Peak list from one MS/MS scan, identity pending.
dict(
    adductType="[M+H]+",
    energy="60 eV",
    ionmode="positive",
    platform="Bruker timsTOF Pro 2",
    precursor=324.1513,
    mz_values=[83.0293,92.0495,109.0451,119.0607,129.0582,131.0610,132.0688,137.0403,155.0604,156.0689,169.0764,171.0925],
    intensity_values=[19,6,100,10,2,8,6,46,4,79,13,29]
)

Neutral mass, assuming [M+H]+: 324.1513 - 1.0073 = 323.1440 Da.
Searched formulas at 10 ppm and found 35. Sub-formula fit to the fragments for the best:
C16H19F2N3O2 -1.6 ppm, 100%
C19H18FN3O +2.0 ppm, 100%
C17H23FNO2P -3.2 ppm, 100%
C9H16F3N9O +3.2 ppm, 100%
C12H15F2N9 +6.7 ppm, 100%
Peak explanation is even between C19H18FN3O and C12H15F2N9. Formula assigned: C19H18FN3O (+2.0 ppm, RDBE 12).
Key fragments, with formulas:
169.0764 C11H9N2+, loss of C8H10FNO
155.0604 C10H7N2+, loss of C9H12FNO
137.0403 C8H6FO+, loss of C11H13N3
119.0607 C7H7N2+, loss of C12H12FNO
109.0451 C7H6F+, loss of C12H13N3O; fluorobenzyl
What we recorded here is 2-[1-(3-fluoro-4-methylbenzoyl)pyrrolidin-2-yl]-1H-1,3-benzodiazole, with formula C19H18FN3O and SMILES Cc1ccc(C(=O)N2CCCC2c2nc3ccccc3[nH]2)cc1F.
